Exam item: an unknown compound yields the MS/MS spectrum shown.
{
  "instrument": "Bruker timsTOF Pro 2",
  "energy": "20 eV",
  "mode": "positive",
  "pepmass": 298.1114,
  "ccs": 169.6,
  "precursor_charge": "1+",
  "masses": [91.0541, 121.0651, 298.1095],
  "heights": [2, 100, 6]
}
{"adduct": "[M+H]+", "formula": "C14H19NO4S", "rdbe": "6", "groups": "amide; sulfone; methoxy; benzene ring", "smiles": "C(c1cccc(OC)c1)N(C)C(=O)C1CCS(=O)(=O)C1", "name": "N-[(3-methoxyphenyl)methyl]-N-methyl-1,1-dioxo-1lambda6-thiolane-3-carboxamide"}
